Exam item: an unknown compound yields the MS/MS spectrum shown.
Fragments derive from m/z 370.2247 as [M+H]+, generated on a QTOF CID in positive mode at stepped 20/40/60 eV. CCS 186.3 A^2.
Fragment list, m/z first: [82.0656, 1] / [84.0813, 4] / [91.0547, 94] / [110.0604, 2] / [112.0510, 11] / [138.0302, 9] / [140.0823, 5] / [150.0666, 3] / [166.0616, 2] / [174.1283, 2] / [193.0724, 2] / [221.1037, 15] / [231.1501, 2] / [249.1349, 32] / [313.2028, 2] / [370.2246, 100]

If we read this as [M+H]+, the neutral should be 370.2247 - 1.0073 = 369.2174 Da.
Mass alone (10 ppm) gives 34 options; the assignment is C20H27N5O2, error +2.6 ppm, RDBE 10.
Which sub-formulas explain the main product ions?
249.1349 C12H17N4O2+, loss of C8H11N
221.1037 C10H13N4O2+, loss of C10H15N
140.0823 C6H10N3O+, loss of C14H18N2O
112.0510 C4H6N3O+, loss of C16H22N2O
91.0547 C7H7+, loss of C13H21N5O2; benzyl/tropylium
Observed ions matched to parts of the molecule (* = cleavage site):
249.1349 *C(=O)N1CCC(Nc2cc(OCC)ncn2)CC1
221.1037 *Oc1cc(NC2CCN(C(*)=O)CC2)ncn1
140.0823 *Nc1cc(OCC)ncn1
112.0510 *Nc1cc(O*)ncn1
What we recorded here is N-benzyl-4-[(6-ethoxypyrimidin-4-yl)amino]-N-methylpiperidine-1-carboxamide, with formula C20H27N5O2 and SMILES CCOc1cc(NC2CCN(C(=O)N(C)Cc3ccccc3)CC2)ncn1.
